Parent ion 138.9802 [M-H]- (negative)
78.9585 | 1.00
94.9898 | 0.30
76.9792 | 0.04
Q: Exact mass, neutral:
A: 139.9875
Q: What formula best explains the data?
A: C2H5O5P
Q: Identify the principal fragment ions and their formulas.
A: 94.9898 CH4O3P-, 78.9585 O3P-, 76.9792 CH2O2P-
Q: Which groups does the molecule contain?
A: carboxylic acid
Q: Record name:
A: Phosphonoacetic acid
Q: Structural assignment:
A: O=C(O)CP(=O)(O)O
Q: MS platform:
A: Orbitrap ID-X
Q: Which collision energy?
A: 30% (normalized)
